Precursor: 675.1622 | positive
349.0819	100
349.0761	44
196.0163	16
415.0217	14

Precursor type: [2M+Na]+. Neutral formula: C13H18N4O2S2. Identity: 1-methyl-N-[2-(4,5,6,7-tetrahydro-1,3-benzothiazol-2-yl)ethyl]-1H-pyrazole-4-sulfonamide. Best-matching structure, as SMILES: Cn1cc(S(=O)(=O)NCCc2nc3c(s2)CCCC3)cn1. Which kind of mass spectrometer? Bruker timsTOF Pro 2. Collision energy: 20/40/60 eV combined. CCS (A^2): 250.2.
